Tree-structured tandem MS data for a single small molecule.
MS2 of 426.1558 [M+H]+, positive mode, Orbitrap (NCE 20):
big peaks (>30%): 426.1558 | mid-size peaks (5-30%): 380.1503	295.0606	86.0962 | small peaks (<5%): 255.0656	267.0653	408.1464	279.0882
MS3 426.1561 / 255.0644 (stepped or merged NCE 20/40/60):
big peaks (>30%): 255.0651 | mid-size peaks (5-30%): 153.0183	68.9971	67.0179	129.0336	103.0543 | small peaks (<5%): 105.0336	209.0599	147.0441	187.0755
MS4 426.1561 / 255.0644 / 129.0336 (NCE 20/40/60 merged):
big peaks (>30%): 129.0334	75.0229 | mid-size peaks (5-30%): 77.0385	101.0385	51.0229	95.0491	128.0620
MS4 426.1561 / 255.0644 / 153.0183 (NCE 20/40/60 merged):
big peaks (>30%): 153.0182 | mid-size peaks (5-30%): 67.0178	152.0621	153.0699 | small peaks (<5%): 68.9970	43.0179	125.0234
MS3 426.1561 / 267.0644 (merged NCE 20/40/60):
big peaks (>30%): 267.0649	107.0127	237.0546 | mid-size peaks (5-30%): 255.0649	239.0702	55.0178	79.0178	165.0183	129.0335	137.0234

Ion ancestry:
C23H24NO7+, minus C8H13NO3 gives C15H11O4+, minus C8H6 gives C7H5O4+
C23H24NO7+, minus C7H13NO3 gives C16H11O4+
Give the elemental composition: C23H23NO7. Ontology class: Flavonoids / Flavones. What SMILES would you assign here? CC(C)CC(NC(=O)COc1cc(O)c2c(=O)cc(-c3ccccc3)oc2c1)C(=O)O.
